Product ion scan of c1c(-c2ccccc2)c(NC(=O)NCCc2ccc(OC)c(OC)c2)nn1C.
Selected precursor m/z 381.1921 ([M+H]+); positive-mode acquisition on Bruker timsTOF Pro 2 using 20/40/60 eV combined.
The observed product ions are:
mass/charge | 103.055 | 105.070 | 107.050 | 119.049 | 121.065 | 133.068 | 134.073 | 135.045 | 150.068 | 165.092 | 174.103 | 182.118 | 200.083 | 381.193
Rel. Int. | 4 | 7 | 3 | 3 | 4 | 7 | 9 | 8 | 28 | 100 | 19 | 6 | 20 | 80
